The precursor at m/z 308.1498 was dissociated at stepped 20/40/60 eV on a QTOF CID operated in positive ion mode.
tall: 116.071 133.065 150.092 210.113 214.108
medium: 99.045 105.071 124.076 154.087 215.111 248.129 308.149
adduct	[M+H]+
formula	C16H21NO5
smiles	COC(=O)C(C)(COc1ccccc1)NC(=O)C1CCOC1
